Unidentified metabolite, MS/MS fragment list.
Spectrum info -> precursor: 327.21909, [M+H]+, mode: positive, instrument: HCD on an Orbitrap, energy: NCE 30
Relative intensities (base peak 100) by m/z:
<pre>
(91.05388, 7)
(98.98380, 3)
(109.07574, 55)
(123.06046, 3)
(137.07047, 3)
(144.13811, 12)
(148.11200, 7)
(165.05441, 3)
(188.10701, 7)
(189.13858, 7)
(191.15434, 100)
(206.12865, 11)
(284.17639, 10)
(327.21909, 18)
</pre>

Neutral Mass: 326.2107
Precursor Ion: C19H27N4O+
Fragments: 206.12865 C11H16N3O+; 191.15434 C12H19N2+; 109.07574 C6H9N2+
Formula: C19H26N4O
Rdbe: 9
Groups: amide, aniline nitrogen, benzene ring, piperazine, pyrazole
Smiles: Cc1cccc(N2CCN(C(=O)Cc3c(C)n[nH]c3C)CC2)c1C
Name: 2-(3,5-dimethyl-1H-pyrazol-4-yl)-1-[4-(2,3-dimethylphenyl)piperazin-1-yl]ethan-1-one
